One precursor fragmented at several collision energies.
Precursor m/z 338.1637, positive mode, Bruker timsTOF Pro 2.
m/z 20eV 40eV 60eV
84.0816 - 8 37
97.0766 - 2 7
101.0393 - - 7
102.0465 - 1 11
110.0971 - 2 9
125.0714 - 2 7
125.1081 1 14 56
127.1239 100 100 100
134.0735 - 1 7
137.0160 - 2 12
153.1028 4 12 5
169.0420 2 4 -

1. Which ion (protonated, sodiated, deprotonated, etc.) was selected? [M+H]+
2. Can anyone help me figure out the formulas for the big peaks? 153.1028 C8H13N2O+; 137.0160 C8H6Cl+; 127.1239 C7H15N2+; 125.1081 C7H13N2+; 102.0465 C8H6+; 84.0816 C5H10N+
3. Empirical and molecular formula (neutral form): C17H24ClN3O2
4. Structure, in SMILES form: COCC(NC(=O)N1CCN2CCCC2C1)c1ccc(Cl)cc1
